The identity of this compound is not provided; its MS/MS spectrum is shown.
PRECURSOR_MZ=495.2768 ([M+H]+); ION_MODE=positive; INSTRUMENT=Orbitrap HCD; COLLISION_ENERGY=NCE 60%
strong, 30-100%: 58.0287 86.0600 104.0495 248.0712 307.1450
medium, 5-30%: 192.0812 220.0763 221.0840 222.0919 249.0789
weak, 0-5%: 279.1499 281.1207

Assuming [M+H]+, subtracting the adduct gives 495.2768 - 1.0073 = 494.2695 Da for the neutral.
5 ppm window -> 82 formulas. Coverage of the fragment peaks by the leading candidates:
C28H35FN4O3 +0.4 ppm, 100%
C29H39N2O3P -0.6 ppm, 100%
C30H39ClN2O2 -1.0 ppm, 99%
C31H34N4O2 +2.7 ppm, 100%
Result: C31H34N4O2 (+2.7 ppm, RDBE 17). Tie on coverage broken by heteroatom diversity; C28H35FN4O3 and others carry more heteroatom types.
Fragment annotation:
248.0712 C16H10NO2+, loss of C15H25N3
220.0763 C15H10NO+, loss of C16H25N3O
104.0495 C7H6N+, loss of C24H29N3O2
86.0600 C4H8NO+, loss of C27H27N3O
58.0287 C2H4NO+, loss of C29H31N3O
Assign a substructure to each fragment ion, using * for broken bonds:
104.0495 *N=C(*)c1ccccc1
86.0600 *C(=O)N(C)CC
58.0287 *C(=O)N(*)C
Result: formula C31H34N4O2, SMILES c1(O)[nH]c2cc(C(=O)N(C)CC)ccc2c1C(=Nc1ccc(CN2CCCCC2)cc1)c1ccccc1
